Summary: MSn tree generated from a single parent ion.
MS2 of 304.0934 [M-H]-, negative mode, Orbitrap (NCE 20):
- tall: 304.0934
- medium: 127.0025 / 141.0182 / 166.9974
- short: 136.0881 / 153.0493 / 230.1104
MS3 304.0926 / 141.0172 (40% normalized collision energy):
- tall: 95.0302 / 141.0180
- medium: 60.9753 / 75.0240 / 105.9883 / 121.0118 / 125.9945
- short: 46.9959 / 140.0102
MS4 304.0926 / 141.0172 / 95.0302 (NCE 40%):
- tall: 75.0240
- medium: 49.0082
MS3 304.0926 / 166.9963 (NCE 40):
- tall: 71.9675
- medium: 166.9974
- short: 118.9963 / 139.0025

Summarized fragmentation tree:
C15H15FN3OS-, minus C8H9N3O gives C7H6FS-, minus CH2S gives C6H4F-
{"formula": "C15H16FN3OS", "smiles": "Cn1nc2c(c1NC(=O)CSc1ccc(F)cc1)CCC2"}
